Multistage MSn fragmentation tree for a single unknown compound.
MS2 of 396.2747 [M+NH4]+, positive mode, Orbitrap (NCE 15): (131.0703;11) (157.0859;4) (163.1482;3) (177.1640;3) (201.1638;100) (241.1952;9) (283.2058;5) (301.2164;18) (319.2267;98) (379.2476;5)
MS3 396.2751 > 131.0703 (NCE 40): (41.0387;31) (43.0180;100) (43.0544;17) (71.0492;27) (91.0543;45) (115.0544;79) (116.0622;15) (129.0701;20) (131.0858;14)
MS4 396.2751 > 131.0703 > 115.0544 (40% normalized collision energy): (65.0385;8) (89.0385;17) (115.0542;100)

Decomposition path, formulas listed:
C22H38NO5+ -(C16H27NO2)-> C6H11O3+
Formula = C22H34O5
Smiles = CC(=O)OCC1=CCC2C(C)(C)CCCC2(C)C12CCC(C)(CC(=O)O)O2
Name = 17-Acetoxygrindelic acid
